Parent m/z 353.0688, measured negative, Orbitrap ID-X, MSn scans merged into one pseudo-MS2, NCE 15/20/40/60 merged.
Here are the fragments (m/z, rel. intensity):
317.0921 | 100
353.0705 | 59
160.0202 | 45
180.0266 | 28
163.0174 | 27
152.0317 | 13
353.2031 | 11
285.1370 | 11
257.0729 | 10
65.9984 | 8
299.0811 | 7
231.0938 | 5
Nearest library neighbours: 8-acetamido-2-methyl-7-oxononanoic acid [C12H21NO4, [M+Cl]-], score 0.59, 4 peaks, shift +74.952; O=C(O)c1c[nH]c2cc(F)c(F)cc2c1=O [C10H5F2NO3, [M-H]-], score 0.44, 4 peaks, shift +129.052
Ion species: [M+Cl]-
Possible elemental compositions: C14H14F4N2O2 (+0.8 ppm), C19H17ClF2 (+2.2 ppm), C11H15F5N2O3 (-2.8 ppm); 37 CHNOPSFCl formulas within 5 ppm
Molecular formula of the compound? C14H14F4N2O2
Identify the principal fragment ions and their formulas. 317.0921 C14H13F4N2O2-, 180.0266 C9H4F2NO-, 160.0202 C9H3FNO-
Observed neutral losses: ClH (hydrogen chloride) to 317.0921
Structure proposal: O=C1CCCC(C(=O)NCc2ccc(F)cc2C(F)(F)F)N1
